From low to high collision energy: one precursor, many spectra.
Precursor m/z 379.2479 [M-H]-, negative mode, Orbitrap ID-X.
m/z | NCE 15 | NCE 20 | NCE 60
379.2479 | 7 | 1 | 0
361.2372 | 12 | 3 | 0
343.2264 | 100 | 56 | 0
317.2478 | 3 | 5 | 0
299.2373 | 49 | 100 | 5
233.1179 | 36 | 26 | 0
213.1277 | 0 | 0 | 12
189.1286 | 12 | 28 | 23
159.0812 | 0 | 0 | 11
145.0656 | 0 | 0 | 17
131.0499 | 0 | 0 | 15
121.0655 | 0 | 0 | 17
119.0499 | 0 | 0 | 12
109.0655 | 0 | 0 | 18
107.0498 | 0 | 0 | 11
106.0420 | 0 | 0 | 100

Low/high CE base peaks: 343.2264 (C22H31O3-) / 106.0420 (C7H6O-).
Identify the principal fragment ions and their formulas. 361.2372 C22H33O4-; 343.2264 C22H31O3-; 299.2373 C21H31O-; 233.1179 C14H17O3-; 213.1277 C15H17O-; 189.1286 C13H17O-; 159.0812 C11H11O-; 145.0656 C10H9O-
What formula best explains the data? C22H36O5
What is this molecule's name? Limaprost
2D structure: C(CCC=CC(=O)O)CC1C(=O)CC(O)C1C=CC(O)CC(C)CCCC
